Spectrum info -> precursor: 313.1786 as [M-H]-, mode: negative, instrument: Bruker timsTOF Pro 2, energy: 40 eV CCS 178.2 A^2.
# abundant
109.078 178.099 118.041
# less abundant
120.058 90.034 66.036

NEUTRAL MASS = 314.1855
CANDIDATE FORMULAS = C16H22N6O (+1.2 ppm), C13H23FN6O2 (-2.5 ppm), C10H24F2N6O3 (-6.1 ppm); 23 CHNOPSFCl formulas within 10 ppm
FORMULA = C16H22N6O
RDBE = 9
SMILES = CCCc1cc(C(=O)N2CCCN(c3cccnn3)CC2)[nH]n1
